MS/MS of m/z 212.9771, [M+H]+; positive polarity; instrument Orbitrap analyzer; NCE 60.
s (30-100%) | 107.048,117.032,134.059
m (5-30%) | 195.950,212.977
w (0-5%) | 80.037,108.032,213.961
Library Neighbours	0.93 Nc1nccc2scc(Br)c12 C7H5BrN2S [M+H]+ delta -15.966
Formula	C6H5BrN4
Fragments	195.950 C6H3BrN3+, 134.059 C6H6N4+, 117.032 C6H3N3+
Class	Organoheterocyclic compounds / Pyrrolopyrimidines
Smiles	Nc1[nH]cnc2ncc(Br)c1-2
